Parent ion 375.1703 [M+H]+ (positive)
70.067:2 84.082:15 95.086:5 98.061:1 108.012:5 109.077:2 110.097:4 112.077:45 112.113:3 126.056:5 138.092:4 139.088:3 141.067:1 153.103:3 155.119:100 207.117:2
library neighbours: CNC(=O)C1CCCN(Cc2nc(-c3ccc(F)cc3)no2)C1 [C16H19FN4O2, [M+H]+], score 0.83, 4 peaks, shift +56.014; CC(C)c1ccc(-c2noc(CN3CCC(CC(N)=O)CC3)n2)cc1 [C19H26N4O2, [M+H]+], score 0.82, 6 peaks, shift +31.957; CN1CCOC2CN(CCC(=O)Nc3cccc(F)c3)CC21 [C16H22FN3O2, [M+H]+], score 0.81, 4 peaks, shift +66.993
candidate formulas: C15H26N4O5S (+1.7 ppm), C10H21F3N8O4 (-2.0 ppm), C13H28F2N4O2S2 (+2.3 ppm), C22H27ClO3 (-4.9 ppm), C18H28FO5P (-7.5 ppm); 92 CHNOPSFCl formulas within 10 ppm
formula: C15H26N4O5S
fragments: 155.119 C8H15N2O+, 138.092 C8H12NO+, 126.056 C6H8NO2+, 112.077 C6H10NO+, 110.097 C7H12N+, 108.012 C2H6NO2S+, 95.086 C7H11+, 84.082 C5H10N+
smiles: O=C(NCCN1C(=O)CCC1=O)N1CCCCC1CCNS(C)(=O)=O
name: N-[2-(2,5-dioxopyrrolidin-1-yl)ethyl]-2-(2-methanesulfonamidoethyl)piperidine-1-carboxamide
instrument: Bruker timsTOF Pro 2
collision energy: 60 eV
ccs: 183.8
